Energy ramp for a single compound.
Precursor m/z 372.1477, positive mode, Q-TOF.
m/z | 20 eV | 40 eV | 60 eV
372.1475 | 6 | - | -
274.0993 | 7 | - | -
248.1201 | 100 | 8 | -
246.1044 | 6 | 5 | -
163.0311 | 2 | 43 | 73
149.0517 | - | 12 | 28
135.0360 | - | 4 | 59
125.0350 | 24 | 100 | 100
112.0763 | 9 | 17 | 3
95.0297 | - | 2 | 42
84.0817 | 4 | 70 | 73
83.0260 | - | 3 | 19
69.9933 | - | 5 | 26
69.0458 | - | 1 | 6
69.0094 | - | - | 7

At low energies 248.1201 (C13H15FN3O+) dominates the spectrum; 125.0350 (C5H5N2O2+) does so at high energies.
ADDUCT: [M+H]+
FORMULA: C18H18FN5O3
SMILES: Cc1cc(NC(=O)N2CCCC(c3nc(-c4ccc(F)cc4)no3)C2)no1
